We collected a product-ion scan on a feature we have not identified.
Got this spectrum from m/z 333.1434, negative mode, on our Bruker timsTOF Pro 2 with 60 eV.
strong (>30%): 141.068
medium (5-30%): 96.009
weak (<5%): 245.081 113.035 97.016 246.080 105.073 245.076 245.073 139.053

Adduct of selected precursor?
[M-H]-
Formula:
C15H21F3N2O3
functional_groups:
amide, imide, trifluoromethyl
Putative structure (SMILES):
CCN(C(=O)CC1CCC(C(F)(F)F)CC1)C1CC(=O)NC1=O
Identity:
N-(2,5-dioxopyrrolidin-3-yl)-N-ethyl-2-[4-(trifluoromethyl)cyclohexyl]acetamide
